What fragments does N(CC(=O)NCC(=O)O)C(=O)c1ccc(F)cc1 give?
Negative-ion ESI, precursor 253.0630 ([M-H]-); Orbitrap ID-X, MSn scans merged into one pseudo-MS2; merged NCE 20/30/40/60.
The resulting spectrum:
<pre>
41.998(68)
50.003(3)
64.019(7)
74.024(50)
85.040(13)
95.030(31)
113.035(81)
134.041(69)
138.036(4)
139.020(8)
150.036(16)
152.051(36)
178.031(88)
191.062(4)
209.073(100)
253.062(63)
</pre>
